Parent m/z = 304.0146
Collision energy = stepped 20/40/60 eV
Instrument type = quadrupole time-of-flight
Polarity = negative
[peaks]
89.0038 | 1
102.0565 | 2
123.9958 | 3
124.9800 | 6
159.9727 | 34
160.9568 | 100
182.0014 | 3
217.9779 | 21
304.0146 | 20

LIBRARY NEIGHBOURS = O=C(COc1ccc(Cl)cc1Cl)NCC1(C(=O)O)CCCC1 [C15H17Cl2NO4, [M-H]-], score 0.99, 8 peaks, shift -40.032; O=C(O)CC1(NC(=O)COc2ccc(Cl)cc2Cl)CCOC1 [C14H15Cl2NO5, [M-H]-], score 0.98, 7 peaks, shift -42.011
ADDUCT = [M-H]-
NEUTRAL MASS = 305.0222
FORMULA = C12H13Cl2NO4
SMILES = C(=O)(COc1ccc(Cl)cc1Cl)NC(C)CC(=O)O
NAME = 3-[2-(2,4-dichlorophenoxy)acetamido]butanoic acid
